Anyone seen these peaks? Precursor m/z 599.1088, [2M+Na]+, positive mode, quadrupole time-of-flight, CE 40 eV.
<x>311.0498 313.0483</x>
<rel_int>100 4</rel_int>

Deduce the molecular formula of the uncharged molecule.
C11H16N2O3S2
